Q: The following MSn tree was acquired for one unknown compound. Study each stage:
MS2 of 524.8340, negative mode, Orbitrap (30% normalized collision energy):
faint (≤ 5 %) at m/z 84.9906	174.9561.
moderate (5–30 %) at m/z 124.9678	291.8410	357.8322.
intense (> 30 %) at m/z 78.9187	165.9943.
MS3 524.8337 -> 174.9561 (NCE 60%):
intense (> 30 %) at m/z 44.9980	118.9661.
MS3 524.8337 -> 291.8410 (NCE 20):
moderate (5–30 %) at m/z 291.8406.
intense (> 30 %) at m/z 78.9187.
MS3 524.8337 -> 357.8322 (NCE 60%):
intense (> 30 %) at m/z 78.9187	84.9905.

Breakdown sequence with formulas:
C13H5Br2F6N2O2S- -(C6H4F5NOS)-> C7HBr2FNO-
C13H5Br2F6N2O2S- -(C5H4F3NS)-> C8HBr2F3NO2-
ADDUCT: [M-H]-
FORMULA: C13H6Br2F6N2O2S
CLASS: Thiazoles
SMILES: Cc1nc(C(F)(F)F)c(C(=O)Nc2c(Br)cc(OC(F)(F)F)cc2Br)s1
NAME: Thifluzamide
